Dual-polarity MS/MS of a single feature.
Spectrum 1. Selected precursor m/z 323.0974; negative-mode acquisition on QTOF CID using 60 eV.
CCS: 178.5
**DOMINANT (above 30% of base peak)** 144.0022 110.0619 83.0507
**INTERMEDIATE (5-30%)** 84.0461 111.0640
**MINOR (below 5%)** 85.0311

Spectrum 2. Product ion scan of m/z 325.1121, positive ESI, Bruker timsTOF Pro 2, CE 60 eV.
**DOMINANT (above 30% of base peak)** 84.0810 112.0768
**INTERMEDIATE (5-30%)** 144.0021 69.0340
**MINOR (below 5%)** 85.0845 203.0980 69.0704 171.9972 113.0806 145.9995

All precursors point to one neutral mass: 324.1047 from 323.0974 as [M-H]-; 324.1048 from 325.1121 as [M+H]+.
{"formula": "C16H18ClFN2O2", "fragments": "from the [M-H]- precursor, 144.0022 C6H4ClFN-; 84.0461 C4H6NO-; 83.0507 C5H7O-", "smiles": "O=C(Nc1ccc(Cl)c(F)c1)C1CCCN(C(=O)C2CC2)C1"}
